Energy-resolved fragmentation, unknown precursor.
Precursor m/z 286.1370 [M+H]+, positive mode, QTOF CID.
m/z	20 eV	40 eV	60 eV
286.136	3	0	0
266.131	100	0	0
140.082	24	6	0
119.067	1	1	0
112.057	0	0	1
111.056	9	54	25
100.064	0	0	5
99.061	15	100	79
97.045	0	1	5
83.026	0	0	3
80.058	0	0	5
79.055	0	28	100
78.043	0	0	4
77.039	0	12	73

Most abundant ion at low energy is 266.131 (C13H17FN3O2+); at high energy it is 79.055 (C6H7+).
Question: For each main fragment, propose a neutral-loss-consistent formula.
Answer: 266.131 C13H17FN3O2+, 140.082 C6H10N3O+, 111.056 C5H7N2O+, 99.061 C6H8F+, 79.055 C6H7+, 77.039 C6H5+
Question: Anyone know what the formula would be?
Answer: C13H17F2N3O2
Question: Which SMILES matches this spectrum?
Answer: Cc1noc(C2CN(C(=O)C3CCCC(F)(F)C3)C2)n1
